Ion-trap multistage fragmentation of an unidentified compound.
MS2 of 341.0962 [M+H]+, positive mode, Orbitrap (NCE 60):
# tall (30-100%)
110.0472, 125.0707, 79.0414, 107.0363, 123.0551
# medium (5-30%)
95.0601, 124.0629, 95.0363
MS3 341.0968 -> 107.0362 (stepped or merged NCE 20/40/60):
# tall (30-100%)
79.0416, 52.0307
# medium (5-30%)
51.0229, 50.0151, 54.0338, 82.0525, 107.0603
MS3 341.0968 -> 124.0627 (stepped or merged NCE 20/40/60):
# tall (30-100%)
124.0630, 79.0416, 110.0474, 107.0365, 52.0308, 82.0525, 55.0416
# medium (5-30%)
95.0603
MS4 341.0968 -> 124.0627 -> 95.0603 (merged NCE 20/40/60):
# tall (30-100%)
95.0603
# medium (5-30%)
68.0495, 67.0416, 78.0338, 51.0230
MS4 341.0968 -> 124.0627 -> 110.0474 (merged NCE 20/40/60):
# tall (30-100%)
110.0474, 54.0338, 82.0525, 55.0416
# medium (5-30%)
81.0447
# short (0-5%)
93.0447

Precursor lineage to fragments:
C15H18FN2O4S+ -(C9H13FNO3S)-> C6H5NO+
C15H18FN2O4S+ -(C9H10FO3S)-> C6H8N2O+ -(CHO)-> C5H7N2+
C15H18FN2O4S+ -(C9H10FO3S)-> C6H8N2O+ -(CH2)-> C5H6N2O+
What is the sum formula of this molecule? C15H17FN2O4S. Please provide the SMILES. COc1ncccc1NS(=O)(=O)c1cc(F)ccc1OC(C)C.
